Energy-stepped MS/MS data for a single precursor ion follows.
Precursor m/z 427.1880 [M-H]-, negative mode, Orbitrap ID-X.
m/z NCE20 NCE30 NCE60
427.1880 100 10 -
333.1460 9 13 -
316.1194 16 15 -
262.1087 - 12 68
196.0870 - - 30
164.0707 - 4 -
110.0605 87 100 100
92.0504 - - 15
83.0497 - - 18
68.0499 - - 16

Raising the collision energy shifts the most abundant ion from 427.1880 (C24H23N6O2-) to 110.0605 (C6H8NO-).
Q: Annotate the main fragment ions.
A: 333.1460 C18H17N6O-, 316.1194 C18H14N5O-, 262.1087 C15H12N5-, 110.0605 C6H8NO-, 92.0504 C6H6N-, 83.0497 C5H7O-, 68.0499 C4H6N-
Q: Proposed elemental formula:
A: C24H24N6O2
Q: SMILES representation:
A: Cc1ccc(CNC(=O)CCc2nnc3c4cc(-c5ccc(C)c(C)c5)nn4ccn23)o1
